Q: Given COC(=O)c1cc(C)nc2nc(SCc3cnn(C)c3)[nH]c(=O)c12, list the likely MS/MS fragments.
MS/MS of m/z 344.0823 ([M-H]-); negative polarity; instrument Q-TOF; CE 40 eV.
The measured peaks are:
[163.021:30]; [177.036:12]; [186.030:100] = C9H4N3O2-; [190.008:13] = C8H4N3OS-; [220.018:16] = C9H6N3O2S-; [221.026:44]; [249.021:41]; [281.068:31]
